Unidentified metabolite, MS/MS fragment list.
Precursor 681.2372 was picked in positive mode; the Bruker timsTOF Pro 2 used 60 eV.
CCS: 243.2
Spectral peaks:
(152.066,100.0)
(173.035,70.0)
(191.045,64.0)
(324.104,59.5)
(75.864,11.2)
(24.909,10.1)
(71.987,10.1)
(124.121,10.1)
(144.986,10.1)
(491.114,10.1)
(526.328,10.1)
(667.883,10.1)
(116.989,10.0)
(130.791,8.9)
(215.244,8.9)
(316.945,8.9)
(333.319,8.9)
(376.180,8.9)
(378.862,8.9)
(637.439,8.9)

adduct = [2M+H]+
formula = C15H15F3N4O2
smiles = NC1CCC(C(F)(F)F)N(C(=O)c2coc(-c3cccnc3)n2)C1
